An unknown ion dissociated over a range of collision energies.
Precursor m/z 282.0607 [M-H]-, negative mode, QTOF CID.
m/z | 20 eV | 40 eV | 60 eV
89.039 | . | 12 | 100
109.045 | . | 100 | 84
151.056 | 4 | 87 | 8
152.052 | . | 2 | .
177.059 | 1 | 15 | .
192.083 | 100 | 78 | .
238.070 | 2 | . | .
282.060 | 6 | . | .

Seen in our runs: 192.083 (C11H11FNO-) tops the low-energy scan, 89.039 (C7H5-) tops the high-energy scan.
Which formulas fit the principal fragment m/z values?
192.083 C11H11FNO-, 109.045 C7H6F-, 89.039 C7H5-
Proposed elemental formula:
C13H14FNO3S
Elucidated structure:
Cc1ccc(C(=O)NC2(C(=O)O)CCSC2)cc1F
